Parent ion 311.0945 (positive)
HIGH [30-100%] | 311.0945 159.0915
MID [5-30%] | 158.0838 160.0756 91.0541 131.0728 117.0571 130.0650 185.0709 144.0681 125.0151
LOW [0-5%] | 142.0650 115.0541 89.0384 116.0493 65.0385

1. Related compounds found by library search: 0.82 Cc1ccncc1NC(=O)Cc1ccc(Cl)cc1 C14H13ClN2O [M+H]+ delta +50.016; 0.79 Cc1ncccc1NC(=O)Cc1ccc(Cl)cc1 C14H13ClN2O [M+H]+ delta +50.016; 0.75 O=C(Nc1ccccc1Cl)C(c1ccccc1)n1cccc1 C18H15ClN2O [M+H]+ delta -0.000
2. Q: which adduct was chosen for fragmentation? [M+H]+
3. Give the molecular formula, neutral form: C18H15ClN2O
4. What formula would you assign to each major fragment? 159.0915 C10H11N2+, 158.0838 C10H10N2+, 91.0541 C7H7+
5. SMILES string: Cc1ccc2c(NC(=O)Cc3ccc(Cl)cc3)cccc2n1
6. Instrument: Orbitrap ID-X, MSn scans merged into one pseudo-MS2
7. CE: merged NCE 20/40/60
